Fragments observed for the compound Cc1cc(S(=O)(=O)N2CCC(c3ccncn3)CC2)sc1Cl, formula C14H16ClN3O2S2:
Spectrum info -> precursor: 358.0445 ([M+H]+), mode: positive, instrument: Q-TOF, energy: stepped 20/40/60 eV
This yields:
121.0765 -> 100.0,
358.0453 -> 69.1,
226.0648 -> 49.9,
162.1030 -> 21.3,
163.1103 -> 13.2,
107.0609 -> 12.3,
133.0765 -> 10.2,
118.9722 -> 8.6,
119.0617 -> 7.7,
134.0770 -> 7.3
Ion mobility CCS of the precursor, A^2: 178.4
